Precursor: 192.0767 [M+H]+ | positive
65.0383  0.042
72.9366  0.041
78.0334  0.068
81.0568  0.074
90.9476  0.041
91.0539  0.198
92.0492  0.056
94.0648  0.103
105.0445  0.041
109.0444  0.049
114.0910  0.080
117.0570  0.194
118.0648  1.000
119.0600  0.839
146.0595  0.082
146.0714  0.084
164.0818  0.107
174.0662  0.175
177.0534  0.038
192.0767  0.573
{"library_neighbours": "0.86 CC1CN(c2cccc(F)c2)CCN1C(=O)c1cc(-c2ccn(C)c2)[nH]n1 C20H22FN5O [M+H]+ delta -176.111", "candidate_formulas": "C9H9N3O2 (-0.3 ppm)", "formula": "C9H9N3O2", "fragments": "174.0662 C9H8N3O+, 164.0818 C8H10N3O+, 146.0714 C8H8N3+, 81.0568 C5H7N+, 78.0334 C5H4N+", "neutral_losses": "H2O (water) to 174.0662, CO (carbon monoxide) to 164.0818, CH2O2 (formic acid (or H2O + CO)) to 146.0714", "smiles": "Cn1ccc(-c2cc(C(=O)O)[nH]n2)c1", "instrument": "Orbitrap ID-X", "collision_energy": "NCE 45"}
